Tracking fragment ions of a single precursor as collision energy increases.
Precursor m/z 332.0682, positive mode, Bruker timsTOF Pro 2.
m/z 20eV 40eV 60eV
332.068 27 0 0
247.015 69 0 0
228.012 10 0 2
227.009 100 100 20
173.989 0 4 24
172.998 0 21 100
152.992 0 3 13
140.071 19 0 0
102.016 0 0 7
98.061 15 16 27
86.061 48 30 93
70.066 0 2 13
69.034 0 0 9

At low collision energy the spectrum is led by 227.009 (C9H5F2N2OS+); at high energy, 172.998 (C6H3F2N2S+) takes over.
1. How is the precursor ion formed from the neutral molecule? [M+H]+
2. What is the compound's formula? C13H12F3N3O2S
3. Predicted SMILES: O=C1CCCN1CCc1nc(-c2cscc2C(F)(F)F)no1
